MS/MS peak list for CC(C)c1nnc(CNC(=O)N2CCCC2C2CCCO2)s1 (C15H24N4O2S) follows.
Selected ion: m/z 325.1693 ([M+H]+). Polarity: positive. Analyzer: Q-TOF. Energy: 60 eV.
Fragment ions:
BIG PEAKS (>30%) at m/z 70.065 [C4H8N+] / 77.039 [C6H5+] / 79.055 [C6H7+] / 82.066 [C5H8N+] / 96.081 [C6H10N+] / 124.112 [C8H14N+] / 140.107 [C8H14NO+] / 142.123 [C8H16NO+].
Collision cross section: 177.4
